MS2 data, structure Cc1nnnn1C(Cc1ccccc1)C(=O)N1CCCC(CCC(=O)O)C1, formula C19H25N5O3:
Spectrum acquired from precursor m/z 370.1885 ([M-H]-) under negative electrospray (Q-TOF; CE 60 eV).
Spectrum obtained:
+++ 30-100%	83.0364 [C2H3N4-]; 116.0504 [C8H6N-]; 156.1040 [C8H14NO2-]
++ 5-30%	154.0852
+ 0-5%	115.0544 [C9H7-]; 118.0650 [C8H8N-]; 138.0897; 157.1033; 170.0632
Ion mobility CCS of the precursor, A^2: 187.7
